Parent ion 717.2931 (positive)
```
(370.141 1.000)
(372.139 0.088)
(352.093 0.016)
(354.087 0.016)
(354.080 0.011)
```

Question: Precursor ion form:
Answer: [2M+Na]+
Question: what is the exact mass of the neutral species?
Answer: 347.1515
Question: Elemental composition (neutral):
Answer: C14H25N3O5S
Question: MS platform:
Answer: Bruker timsTOF Pro 2
Question: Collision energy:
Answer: 40 eV
Question: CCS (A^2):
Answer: 256.0
